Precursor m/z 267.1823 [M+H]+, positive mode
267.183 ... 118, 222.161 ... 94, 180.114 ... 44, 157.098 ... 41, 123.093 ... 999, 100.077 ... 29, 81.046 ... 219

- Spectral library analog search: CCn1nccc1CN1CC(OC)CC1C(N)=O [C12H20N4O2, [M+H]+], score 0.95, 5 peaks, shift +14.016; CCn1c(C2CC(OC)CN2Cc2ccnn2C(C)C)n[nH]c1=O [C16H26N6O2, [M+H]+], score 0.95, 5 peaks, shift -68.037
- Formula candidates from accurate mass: C10H23FN4O3 (-1.5 ppm), C13H22N4O2 (+2.8 ppm), C12H27ClN2O2 (-4.1 ppm); 7 CHNOPSFCl formulas within 10 ppm
- Best-fit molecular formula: C13H22N4O2
- Ring/double-bond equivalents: 5
- Structure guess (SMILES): COC1CC(C(N)=O)N(Cc2ccnn2C(C)C)C1
- Chemical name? (2S,4S)-4-methoxy-1-{[1-(propan-2-yl)-1H-pyrazol-5-yl]methyl}pyrrolidine-2-carboxamide
- MS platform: Bruker timsTOF Pro 2
- Energy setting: 20 eV
- CCS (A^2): 161.4
